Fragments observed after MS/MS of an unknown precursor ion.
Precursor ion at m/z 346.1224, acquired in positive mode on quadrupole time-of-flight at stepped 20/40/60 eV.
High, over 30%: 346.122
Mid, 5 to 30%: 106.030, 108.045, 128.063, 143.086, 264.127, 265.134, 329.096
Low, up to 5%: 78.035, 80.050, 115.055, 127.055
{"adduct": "[M+H]+", "formula": "C17H19N3O3S", "smiles": "NS(=O)(=O)c1ccc(C2CCN(C(=O)c3cccnc3)CC2)cc1"}
